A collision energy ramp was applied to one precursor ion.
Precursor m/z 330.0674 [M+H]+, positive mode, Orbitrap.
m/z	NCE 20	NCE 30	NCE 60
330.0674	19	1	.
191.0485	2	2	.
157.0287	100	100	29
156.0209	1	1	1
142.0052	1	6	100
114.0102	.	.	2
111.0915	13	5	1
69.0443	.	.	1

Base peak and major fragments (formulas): 142.0052 C6H5ClNO+, 111.0915 C6H11N2+
Based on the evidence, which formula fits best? C13H16ClN3O3S
Translate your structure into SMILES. COc1ccc(NS(=O)(=O)c2cn(C(C)C)cn2)cc1Cl
Identity: N-(3-chloro-4-methoxyphenyl)-1-(propan-2-yl)-1H-imidazole-4-sulfonamide
